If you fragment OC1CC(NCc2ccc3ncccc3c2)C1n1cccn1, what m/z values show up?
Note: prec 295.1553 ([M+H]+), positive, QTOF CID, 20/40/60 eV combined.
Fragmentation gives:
115.055 12
116.051 6
141.058 14 C10H7N+
142.066 100 C10H8N+
209.109 2 C14H13N2+
210.103 5
295.156 11 C17H19N4O+
Ion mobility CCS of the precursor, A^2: 170.5
